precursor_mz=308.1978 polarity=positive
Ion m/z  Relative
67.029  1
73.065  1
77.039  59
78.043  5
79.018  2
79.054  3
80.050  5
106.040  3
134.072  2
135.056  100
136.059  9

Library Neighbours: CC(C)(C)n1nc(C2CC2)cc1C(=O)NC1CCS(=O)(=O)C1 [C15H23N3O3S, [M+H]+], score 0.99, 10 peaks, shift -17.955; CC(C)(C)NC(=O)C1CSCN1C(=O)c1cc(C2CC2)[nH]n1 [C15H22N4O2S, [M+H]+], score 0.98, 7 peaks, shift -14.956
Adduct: [M+H]+
Candidate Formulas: C13H26FN3O4 (-0.7 ppm), C14H30NO4P (-2.3 ppm), C16H25N3O3 (+3.0 ppm), C10H26N7O2P (+6.4 ppm); 14 CHNOPSFCl formulas within 10 ppm
Formula: C16H25N3O3
Rdbe: 6
Name: methyl 2-[(1-tert-butyl-5-cyclopropyl-1H-pyrazol-3-yl)formamido]-2-methylpropanoate
Smiles: COC(=O)C(C)(C)NC(=O)c1cc(C2CC2)n(C(C)(C)C)n1
Instrument: Bruker timsTOF Pro 2
Collision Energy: 60 eV
Ccs: 178.5
